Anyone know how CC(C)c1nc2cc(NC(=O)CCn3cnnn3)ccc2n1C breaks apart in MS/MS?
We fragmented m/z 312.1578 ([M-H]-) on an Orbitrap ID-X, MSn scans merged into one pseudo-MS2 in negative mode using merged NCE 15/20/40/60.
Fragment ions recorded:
41.003 58 C2HO-
69.020 30 CHN4-
157.064 5 C9H7N3-
158.072 10 C9H8N3-
173.096 96 C10H11N3-
184.051 7 C10H6N3O-
185.059 3 C10H7N3O-
188.119 33 C11H14N3-
200.083 14 C11H10N3O-
215.106 2
230.130 15 C13H16N3O-
242.130 3 C14H16N3O-
284.151 100
312.157 12 C15H18N7O-
